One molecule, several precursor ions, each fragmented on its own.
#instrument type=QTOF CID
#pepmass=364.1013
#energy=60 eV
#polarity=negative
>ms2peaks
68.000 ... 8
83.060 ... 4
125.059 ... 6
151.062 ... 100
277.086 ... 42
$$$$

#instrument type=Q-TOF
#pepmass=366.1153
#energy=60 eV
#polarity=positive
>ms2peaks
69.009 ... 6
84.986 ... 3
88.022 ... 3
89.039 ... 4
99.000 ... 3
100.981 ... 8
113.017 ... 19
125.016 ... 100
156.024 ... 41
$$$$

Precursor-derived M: 365.1086 from 364.1013 as [M-H]-, 365.1080 from 366.1153 as [M+H]+.
Assigned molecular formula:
C16H20ClN5OS
Assign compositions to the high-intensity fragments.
from the [M+H]+ precursor, 156.024 C5H6N3OS+, 125.016 C7H6Cl+, 113.017 C4H5N2S+, 89.039 C7H5+, 69.009 C2HN2O+
Which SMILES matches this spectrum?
CCc1nnc(NC(=O)N2CCN(Cc3ccc(Cl)cc3)CC2)s1
